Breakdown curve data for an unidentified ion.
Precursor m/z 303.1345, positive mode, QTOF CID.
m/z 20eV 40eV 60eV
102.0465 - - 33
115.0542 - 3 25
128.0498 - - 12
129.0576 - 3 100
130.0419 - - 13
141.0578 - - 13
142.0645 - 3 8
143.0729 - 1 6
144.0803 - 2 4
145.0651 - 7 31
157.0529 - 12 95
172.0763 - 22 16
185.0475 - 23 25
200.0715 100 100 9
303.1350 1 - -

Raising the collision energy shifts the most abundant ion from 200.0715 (C12H10NO2+) to 129.0576 (C9H7N+).
Q: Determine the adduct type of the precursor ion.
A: [M+H]+
Q: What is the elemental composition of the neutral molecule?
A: C16H18N2O4
Q: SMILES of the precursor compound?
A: COC(=O)CCNC(=O)c1c[nH]cc1-c1cccc(OC)c1
